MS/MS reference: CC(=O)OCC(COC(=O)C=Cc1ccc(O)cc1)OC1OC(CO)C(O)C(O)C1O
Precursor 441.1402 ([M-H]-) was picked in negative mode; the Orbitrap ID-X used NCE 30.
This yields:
MZ: [441.1393, 399.1292, 381.1183, 261.0750, 163.0392, 145.0287, 119.0494, 59.0133]
ab: [11, 9, 68, 3, 100, 92, 7, 17]
